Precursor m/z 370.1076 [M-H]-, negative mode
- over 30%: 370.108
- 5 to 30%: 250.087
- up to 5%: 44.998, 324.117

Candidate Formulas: C14H23ClFNO7 (+0.5 ppm), C21H19F2NOS (-1.8 ppm), C13H19Cl2N9 (+2.2 ppm), C23H17NO4 (-2.4 ppm), C10H21F4N3O5S (+2.9 ppm); 50 CHNOPSFCl formulas within 5 ppm
Formula: C23H17NO4
Fragments: 250.087 C16H12NO2-
Class: Isoflavonoids
Name: 3-methoxy-N-(4-oxo-3-phenyl-4H-chromen-2-yl)benzamide
Smiles: COc1cccc(C(=O)Nc2oc3ccccc3c(=O)c2-c2ccccc2)c1
Instrument: Orbitrap ID-X
Collision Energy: NCE 20%
